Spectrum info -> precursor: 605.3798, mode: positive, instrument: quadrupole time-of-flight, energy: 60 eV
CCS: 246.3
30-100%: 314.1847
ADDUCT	[2M+Na]+
FORMULA	C16H25N3O2
